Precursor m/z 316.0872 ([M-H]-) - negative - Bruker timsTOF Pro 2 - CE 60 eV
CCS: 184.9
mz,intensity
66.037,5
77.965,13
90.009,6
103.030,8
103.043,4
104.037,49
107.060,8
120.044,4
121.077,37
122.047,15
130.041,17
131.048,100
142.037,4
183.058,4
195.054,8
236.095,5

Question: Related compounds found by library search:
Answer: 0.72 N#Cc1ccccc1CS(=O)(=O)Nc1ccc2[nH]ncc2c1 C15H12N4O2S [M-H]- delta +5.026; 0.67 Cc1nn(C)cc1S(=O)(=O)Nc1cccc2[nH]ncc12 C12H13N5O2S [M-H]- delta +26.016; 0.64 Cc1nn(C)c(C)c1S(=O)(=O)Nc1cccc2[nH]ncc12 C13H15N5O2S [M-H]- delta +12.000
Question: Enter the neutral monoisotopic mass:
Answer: 317.0946
Question: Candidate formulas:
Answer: C14H15N5O2S (-0.5 ppm), C14H21ClNO3P (-0.9 ppm), C11H14ClF2N7 (-7.1 ppm), C8H17F2N5O4S (-7.7 ppm), C10H21ClFN3O3S (-9.9 ppm); 52 CHNOPSFCl formulas within 10 ppm
Question: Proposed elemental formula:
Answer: C14H15N5O2S
Question: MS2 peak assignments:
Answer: 130.041 C7H4N3-; 121.077 C7H9N2-; 104.037 C6H4N2-; 103.030 C6H3N2-; 77.965 NO2S-
Question: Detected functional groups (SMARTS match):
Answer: aniline nitrogen, sulfonamide, benzene ring, pyrazole
Question: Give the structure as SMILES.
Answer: Cn1nc(C2CC2)cc1S(=O)(=O)Nc1cccc2[nH]ncc12
Question: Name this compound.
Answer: 3-cyclopropyl-N-(1H-indazol-4-yl)-1-methyl-1H-pyrazole-5-sulfonamide
